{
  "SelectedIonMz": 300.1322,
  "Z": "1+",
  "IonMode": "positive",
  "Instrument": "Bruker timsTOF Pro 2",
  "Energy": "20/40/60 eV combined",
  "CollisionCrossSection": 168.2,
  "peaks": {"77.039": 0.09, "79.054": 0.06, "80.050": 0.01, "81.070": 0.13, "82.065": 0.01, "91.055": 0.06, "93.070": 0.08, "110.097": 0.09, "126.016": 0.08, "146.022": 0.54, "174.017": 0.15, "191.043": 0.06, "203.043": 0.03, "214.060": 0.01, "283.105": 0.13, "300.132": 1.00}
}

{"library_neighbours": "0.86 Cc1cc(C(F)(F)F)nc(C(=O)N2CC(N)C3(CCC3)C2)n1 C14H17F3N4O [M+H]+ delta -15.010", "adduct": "[M+H]+", "candidate_formulas": "C14H16F3N3O (+1.3 ppm), C11H18ClN7O (-4.1 ppm), C17H15F2N3 (+5.1 ppm), C9H23ClN5O2P (-9.6 ppm); 30 CHNOPSFCl formulas within 10 ppm", "formula": "C14H16F3N3O", "rdbe": "7", "groups": "amide; primary amine; pyridine; pyrrolidine; trifluoromethyl", "smiles": "C(=O)(c1cc(C(F)(F)F)ccn1)N1CC(N)C2(CCC2)C1"}
